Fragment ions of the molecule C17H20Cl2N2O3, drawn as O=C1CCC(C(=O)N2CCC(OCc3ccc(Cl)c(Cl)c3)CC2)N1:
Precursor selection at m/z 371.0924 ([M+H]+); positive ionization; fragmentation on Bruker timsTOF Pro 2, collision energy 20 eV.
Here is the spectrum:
371.093[0.71] = C17H21Cl2N2O3+ / 260.062[0.15] = C12H16Cl2NO+ / 242.014[0.63] = C11H10Cl2NO+ / 195.113[0.03] = C10H15N2O2+ / 158.977[1.00] = C7H5Cl2+ / 102.092[0.04] = C5H12NO+ / 84.045[0.06] = C4H6NO+
CCS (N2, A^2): 185.9
